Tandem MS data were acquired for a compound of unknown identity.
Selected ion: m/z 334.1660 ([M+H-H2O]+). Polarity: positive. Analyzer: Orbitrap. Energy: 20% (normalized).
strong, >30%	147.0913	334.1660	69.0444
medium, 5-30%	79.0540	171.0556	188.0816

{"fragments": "188.0816 C10H10N3O+, 171.0556 C10H7N2O+, 147.0913 C9H11N2+, 79.0540 C6H7+, 69.0444 C3H5N2+", "formula": "C19H21N5O2", "smiles": "O=C(NC1CC(Cn2cccn2)CC1O)c1cccc(-c2ccn[nH]2)c1"}
